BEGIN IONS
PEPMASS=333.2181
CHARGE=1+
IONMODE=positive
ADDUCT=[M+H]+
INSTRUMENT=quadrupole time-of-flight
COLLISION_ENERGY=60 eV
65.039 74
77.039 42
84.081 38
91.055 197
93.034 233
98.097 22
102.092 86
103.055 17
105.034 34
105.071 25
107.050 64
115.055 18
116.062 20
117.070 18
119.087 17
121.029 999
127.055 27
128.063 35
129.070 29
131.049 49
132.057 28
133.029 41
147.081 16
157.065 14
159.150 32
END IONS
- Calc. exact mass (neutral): 332.2100
- Precursor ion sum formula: C19H29N2O3+
- Peak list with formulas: 131.049 C9H7O+, 121.029 C7H5O2+, 107.050 C7H7O+, 102.092 C5H12NO+, 93.034 C6H5O+, 91.055 C7H7+, 77.039 C6H5+, 65.039 C5H5+
- How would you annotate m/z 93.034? C6H5O+
- From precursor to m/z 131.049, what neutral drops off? C10H22N2O2
- Characteristic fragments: 105.034 = benzoyl, 77.039 = phenyl
- What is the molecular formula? C19H28N2O3
- Equivalents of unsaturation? 7
- Functional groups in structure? amide; alcohol; tertiary amine; benzene ring; piperazine
- Annotated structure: CC1CN(C(=O)c2ccccc2OC2CCC2)CC(C)N1CCO
